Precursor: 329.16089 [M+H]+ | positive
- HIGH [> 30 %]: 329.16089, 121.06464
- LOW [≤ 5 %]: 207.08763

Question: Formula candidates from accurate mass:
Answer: C17H20N4O3 (+0.2 ppm), C9H24N6O5S (+2.2 ppm), C10H26ClN6O2P (-2.2 ppm), C15H25N2O4P (-4.8 ppm); 24 CHNOPSFCl formulas within 5 ppm
Question: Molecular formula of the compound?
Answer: C17H20N4O3
Question: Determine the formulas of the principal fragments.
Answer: 121.06464 C8H9O+
Question: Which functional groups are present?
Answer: amide; methoxy; benzene ring; morpholine; pyrimidine
Question: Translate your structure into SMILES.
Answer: COc1cccc(CNC(=O)c2cc(N3CCOCC3)ncn2)c1
Question: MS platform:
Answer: Orbitrap ID-X
Question: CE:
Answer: NCE 20%
